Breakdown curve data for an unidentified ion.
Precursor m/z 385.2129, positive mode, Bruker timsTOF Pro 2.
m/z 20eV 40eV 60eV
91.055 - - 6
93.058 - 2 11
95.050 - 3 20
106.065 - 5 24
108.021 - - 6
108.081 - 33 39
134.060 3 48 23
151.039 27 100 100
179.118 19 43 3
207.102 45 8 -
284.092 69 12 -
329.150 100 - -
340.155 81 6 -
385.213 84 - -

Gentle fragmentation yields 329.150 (C18H21N2O4+) as the main ion, while stronger fragmentation makes 151.039 (C8H7O3+) the main ion.
Which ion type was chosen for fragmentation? [M+H]+
List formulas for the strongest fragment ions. 340.155 C20H22NO4+, 329.150 C18H21N2O4+, 284.092 C16H14NO4+, 207.102 C12H15O3+, 179.118 C10H15N2O+, 151.039 C8H7O3+, 134.060 C8H8NO+, 108.081 C7H10N+
Which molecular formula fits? C22H28N2O4
2D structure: CCNC(=O)c1ccc(C)c(NC(=O)c2ccc(OC)cc2OCC(C)C)c1
